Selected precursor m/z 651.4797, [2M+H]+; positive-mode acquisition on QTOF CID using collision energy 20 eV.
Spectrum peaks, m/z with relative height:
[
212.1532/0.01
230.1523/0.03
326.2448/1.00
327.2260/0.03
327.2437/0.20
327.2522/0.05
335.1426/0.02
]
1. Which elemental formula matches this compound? C17H31N3O3
2. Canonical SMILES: CC(=O)N1CCC(NC(=O)NCCOC2CCCCC2C)CC1
